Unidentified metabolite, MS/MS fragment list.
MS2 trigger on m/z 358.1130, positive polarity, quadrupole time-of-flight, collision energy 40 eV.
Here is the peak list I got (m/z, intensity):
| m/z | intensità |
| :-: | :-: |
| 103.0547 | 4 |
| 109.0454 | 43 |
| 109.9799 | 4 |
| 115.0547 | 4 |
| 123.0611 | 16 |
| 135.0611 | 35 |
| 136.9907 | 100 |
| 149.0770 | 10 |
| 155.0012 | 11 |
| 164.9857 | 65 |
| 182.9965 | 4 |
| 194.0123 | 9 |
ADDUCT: [M+H]+
FRAGMENTS: 164.9857 C7H2ClN2O+, 136.9907 C6H2ClN2+, 109.0454 C7H6F+
FORMULA: C19H17ClFN3O
NAME: 5-chloro-6-[4-(4-fluorophenyl)azepane-1-carbonyl]pyridine-3-carbonitrile
SMILES: N#Cc1cnc(C(=O)N2CCCC(c3ccc(F)cc3)CC2)c(Cl)c1
